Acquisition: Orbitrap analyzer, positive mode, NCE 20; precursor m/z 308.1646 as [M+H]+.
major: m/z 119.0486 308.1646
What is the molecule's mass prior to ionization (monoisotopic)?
307.1572
Deduce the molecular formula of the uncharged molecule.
C20H21NO2
What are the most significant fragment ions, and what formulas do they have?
119.0486 C8H7O+
From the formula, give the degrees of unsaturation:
11
What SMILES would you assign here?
CC1=CC(C)(C)Nc2ccc(OC(=O)c3cccc(C)c3)cc21
